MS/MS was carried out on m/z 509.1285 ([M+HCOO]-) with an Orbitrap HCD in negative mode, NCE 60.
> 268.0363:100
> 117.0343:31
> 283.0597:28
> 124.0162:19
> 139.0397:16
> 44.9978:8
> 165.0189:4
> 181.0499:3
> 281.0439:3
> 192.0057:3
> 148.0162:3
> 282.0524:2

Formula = C22H24O11
Rdbe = 11
Groups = phenol; alcohol; methoxy; glycoside; benzene ring
Smiles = COc1cc(O)c2c(=O)cc(C3(O)C=CC(OC4OC(CO)C(O)C(O)C4O)C=C3)oc2c1
